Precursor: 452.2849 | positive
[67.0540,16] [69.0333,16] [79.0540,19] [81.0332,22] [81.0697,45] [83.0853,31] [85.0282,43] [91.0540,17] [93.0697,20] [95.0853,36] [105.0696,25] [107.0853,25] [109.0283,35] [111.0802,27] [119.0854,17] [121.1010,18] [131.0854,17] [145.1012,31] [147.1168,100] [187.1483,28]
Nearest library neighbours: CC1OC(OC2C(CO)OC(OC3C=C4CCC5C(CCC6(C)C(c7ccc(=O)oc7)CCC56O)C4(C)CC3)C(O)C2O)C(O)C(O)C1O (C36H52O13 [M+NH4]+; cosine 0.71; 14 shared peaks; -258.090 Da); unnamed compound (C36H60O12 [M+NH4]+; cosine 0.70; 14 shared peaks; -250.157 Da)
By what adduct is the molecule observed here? [M+NH4]+
Monoisotopic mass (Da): 434.2516
Formulas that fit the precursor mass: C21H38O9 (-1.2 ppm), C18H30F4N8 (-4.3 ppm), C13H36FN8O5P (-4.5 ppm), C13H30F4N10O2 (+4.9 ppm); 41 CHNOPSFCl formulas within 5 ppm
Write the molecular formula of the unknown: C21H38O9
Which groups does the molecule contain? carboxylic acid, ketone, alcohol, methoxy, glycoside
Translate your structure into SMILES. COCC1OC(OC(CCCCCC(C)=O)CCCCCC(=O)O)C(O)C(O)C1O
Compound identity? 13-oxo-7-[3,4,5-trihydroxy-6-(methoxymethyl)oxan-2-yl]oxytetradecanoic acid
MS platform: Orbitrap ID-X
Collision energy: NCE 60
